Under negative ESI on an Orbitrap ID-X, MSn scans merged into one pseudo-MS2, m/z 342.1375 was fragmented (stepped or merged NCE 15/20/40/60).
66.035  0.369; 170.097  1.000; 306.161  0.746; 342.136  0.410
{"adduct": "[M+Cl]-", "formula": "C19H21N3O", "smiles": "CC(C)c1cc(C(=O)NCCn2cccc2)c2ccccc2n1"}
